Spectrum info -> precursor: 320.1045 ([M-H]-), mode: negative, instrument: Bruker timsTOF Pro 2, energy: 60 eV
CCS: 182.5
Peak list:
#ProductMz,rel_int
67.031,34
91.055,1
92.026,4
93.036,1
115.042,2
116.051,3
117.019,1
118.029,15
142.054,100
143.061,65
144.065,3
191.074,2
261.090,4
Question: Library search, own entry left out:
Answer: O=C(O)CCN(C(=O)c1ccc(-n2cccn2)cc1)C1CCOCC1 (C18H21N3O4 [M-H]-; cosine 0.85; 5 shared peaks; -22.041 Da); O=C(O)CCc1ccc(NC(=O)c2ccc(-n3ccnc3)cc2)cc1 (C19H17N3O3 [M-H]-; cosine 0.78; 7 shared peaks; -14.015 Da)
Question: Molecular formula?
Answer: C18H15N3O3
Question: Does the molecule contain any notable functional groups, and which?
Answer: ester, amide, methoxy, benzene ring, pyrazole
Question: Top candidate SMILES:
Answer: COC(=O)c1ccc(NC(=O)c2ccc(-n3cccn3)cc2)cc1
Question: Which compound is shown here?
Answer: methyl 4-[4-(1H-pyrazol-1-yl)benzamido]benzoate
